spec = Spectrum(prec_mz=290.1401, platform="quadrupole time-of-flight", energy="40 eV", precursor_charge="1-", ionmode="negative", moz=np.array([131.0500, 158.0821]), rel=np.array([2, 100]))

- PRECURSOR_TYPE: [M-H]-
- Formulas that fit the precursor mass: C16H21NO4 (+1.1 ppm), C9H21N7O2S (-1.3 ppm), C10H22N5O3P (+4.6 ppm), C9H18FN7O3 (+6.4 ppm); 17 CHNOPSFCl formulas within 10 ppm
- Predicted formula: C16H21NO4
- Key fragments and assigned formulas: 158.0821 C7H12NO3-
- Neutral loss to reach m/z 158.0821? C9H8O
- Functional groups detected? carboxylic acid, amide, benzene ring
- Candidate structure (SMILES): Cc1cccc(CC(=O)N(CC(=O)O)C2CCOCC2)c1
